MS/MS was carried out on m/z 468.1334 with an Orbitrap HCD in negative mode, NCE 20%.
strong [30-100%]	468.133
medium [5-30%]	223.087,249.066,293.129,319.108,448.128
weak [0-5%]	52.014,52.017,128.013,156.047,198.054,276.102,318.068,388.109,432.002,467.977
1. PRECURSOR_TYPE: [M-H]-
2. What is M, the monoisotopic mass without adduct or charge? 469.1425
3. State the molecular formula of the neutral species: C22H20F5N3O3
4. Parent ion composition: C22H19F5N3O3-
5. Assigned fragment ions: 448.128 C22H18F4N3O3-; 128.013 C3H2F4N-
6. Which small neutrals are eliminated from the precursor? FH (hydrogen fluoride) to 448.128
7. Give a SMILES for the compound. CC(C)(C(=O)NCC(F)(F)C(F)(F)F)C(=O)NC1C(=O)Nc2ccccc2-c2ccccc21
